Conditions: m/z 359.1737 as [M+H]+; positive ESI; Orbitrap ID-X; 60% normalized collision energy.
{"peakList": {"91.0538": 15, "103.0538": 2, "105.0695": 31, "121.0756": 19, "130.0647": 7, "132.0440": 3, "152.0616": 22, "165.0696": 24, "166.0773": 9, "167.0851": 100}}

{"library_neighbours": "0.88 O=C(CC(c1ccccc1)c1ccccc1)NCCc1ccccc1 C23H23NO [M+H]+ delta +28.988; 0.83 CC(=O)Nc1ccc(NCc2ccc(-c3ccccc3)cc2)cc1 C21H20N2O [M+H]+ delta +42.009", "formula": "C23H22N2O2", "diagnostic_ions": "91.0538 = benzyl/tropylium", "class": "Diphenylmethanes", "groups": "amide, benzene ring", "smiles": "O=C(CCc1ccccc1)NNC(=O)C(c1ccccc1)c1ccccc1"}
